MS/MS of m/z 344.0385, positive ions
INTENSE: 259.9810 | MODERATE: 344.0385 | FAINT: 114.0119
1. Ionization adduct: [M+H]+
2. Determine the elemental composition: C14H15Cl2N3OS
3. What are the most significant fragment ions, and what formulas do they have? 259.9810 C9H8Cl2N3S+, 114.0119 C3H4N3S+
4. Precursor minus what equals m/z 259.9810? C5H8O
5. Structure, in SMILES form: CCCCC(=O)Nc1nnc(Cc2ccc(Cl)cc2Cl)s1
6. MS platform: Orbitrap ID-X
7. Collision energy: NCE 30%
